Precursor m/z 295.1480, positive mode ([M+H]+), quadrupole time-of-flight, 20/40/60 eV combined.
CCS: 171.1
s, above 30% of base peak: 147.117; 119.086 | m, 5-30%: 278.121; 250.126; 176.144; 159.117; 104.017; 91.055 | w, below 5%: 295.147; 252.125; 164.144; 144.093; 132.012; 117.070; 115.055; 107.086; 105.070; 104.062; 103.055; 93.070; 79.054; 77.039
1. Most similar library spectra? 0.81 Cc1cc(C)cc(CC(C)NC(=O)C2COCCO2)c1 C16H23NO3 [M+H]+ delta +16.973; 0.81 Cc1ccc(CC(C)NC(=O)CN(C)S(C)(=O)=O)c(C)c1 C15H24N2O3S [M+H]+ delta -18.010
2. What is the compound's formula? C15H22N2O2S
3. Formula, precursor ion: C15H23N2O2S+
4. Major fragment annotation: 250.126 C14H20NOS+; 176.144 C12H18N+; 147.117 C11H15+; 119.086 C9H11+; 91.055 C7H7+
5. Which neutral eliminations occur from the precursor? CH3NO (formamide (or NH3 + CO)) to 250.126
6. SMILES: Cc1cc(C)cc(CC(C)NC(=O)CSCC(N)=O)c1
